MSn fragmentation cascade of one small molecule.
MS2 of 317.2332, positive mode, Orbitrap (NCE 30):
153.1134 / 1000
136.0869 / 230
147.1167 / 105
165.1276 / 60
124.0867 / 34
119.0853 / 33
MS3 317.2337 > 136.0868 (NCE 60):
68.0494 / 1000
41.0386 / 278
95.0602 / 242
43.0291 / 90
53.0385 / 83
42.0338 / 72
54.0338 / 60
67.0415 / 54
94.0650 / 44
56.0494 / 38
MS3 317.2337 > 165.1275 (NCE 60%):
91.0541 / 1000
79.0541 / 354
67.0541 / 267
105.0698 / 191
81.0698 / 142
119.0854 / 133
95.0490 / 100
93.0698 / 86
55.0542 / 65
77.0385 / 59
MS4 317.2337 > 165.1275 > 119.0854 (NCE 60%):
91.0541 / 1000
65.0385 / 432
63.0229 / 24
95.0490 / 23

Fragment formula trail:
C18H29N4O+ -(C11H19NO)-> C7H10N3+
C18H29N4O+ -(C7H12N4)-> C11H17O+ -(C2H6O)-> C9H11+
Which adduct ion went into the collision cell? [M+H]+
Suggest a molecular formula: C18H28N4O
Putative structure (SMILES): Cn1nc(C2CC2)nc1CNC1(CO)C2CC3CC(C2)CC1C3
